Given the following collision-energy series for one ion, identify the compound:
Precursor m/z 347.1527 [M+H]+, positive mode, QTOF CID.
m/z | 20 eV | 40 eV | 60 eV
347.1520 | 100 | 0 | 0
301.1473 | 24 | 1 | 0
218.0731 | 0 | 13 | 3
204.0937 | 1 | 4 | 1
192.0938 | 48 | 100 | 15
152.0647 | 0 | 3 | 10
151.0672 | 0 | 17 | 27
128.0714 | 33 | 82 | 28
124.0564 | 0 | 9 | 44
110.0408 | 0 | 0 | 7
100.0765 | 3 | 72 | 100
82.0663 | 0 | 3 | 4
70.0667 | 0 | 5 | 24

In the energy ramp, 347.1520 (C17H20FN4O3+) starts as the base peak and 100.0765 (C5H10NO+) ends as it.
1. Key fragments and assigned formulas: 301.1473 C16H18FN4O+; 218.0731 C11H9FN3O+; 192.0938 C10H11FN3+; 128.0714 C6H10NO2+; 100.0765 C5H10NO+; 70.0667 C4H8N+
2. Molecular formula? C17H19FN4O3
3. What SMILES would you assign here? Cc1cc(NC(=O)CN2CCCC2C(=O)O)n(-c2ccc(F)cc2)n1
